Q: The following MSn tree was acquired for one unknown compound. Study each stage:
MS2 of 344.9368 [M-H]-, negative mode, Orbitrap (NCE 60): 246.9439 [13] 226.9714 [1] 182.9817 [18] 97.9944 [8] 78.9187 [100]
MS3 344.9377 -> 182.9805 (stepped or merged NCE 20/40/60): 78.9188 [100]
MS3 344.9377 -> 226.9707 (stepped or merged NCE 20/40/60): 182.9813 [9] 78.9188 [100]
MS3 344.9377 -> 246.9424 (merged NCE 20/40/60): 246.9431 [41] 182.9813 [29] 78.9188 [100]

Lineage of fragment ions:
C11H10BrN2O2S2- -(C3H2N2O2S2)-> C8H8Br-
C11H10BrN2O2S2- -(C3H2N2S)-> C8H8BrO2S-
FORMULA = C11H11BrN2O2S2
SMILES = Cc1cc(S(=O)(=O)Nc2nccs2)c(C)cc1Br
